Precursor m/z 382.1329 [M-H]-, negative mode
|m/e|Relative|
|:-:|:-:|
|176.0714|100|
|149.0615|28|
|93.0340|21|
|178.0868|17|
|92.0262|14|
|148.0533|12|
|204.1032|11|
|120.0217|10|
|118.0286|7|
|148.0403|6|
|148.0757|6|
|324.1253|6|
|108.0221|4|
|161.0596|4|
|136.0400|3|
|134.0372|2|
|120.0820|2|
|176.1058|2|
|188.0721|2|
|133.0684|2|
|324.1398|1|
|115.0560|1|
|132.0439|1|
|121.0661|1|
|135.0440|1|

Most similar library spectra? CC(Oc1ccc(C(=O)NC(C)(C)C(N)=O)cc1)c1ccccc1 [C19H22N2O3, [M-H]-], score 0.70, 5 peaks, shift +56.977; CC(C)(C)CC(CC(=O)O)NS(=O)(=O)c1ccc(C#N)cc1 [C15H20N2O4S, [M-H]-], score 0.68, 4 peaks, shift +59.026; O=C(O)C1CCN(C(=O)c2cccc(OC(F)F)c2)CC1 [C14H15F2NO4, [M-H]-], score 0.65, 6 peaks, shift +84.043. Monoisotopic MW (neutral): 383.1369. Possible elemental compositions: C15H27Cl2N3O4 (+6.0 ppm), C21H21NO6 (+8.6 ppm), C15H29NO6S2 (-9.0 ppm); 99 CHNOPSFCl formulas within 10 ppm. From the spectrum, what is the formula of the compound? C21H21NO6. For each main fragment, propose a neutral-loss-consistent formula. 178.0868 C10H12NO2-; 176.0714 C10H10NO2-; 149.0615 C9H9O2-; 93.0340 C6H5O-; 92.0262 C6H4O-. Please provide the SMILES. O=C(O)COc1ccc(C(=O)N2CCCC2c2cccc3c2OCCO3)cc1. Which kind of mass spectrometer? Bruker timsTOF Pro 2. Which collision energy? 60 eV. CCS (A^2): 197.6.
